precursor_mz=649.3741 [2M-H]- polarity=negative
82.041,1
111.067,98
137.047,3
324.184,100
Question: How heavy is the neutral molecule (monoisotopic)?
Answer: 325.1903
Question: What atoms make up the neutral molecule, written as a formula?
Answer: C18H23N5O
Question: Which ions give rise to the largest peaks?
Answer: 324.184 C18H22N5O-; 111.067 C4H7N4-
Question: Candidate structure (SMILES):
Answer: C(NC(=O)NC1C2CCC1Cc1ccccc1C2)c1nc(C)n[nH]1
Question: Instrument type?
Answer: Bruker timsTOF Pro 2
Question: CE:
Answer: 40 eV
Question: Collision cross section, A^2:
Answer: 250.8
